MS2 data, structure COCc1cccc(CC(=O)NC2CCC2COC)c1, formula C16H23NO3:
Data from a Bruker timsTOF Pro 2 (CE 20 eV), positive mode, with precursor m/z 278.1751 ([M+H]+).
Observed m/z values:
m/z	intensità	assegnazione
67.055	7	C5H7+
82.065	5	C5H8N+
84.081	100	C5H10N+
105.070	33	C8H9+
114.092	20	C6H12NO+
135.081	12	C9H11O+
148.076	22	C9H10NO+
150.092	8	C9H12NO+
186.129	4	C13H16N+
214.123	12	C14H16NO+
216.139	41	C14H18NO+
246.150	18	C15H20NO2+
Collision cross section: 246.4
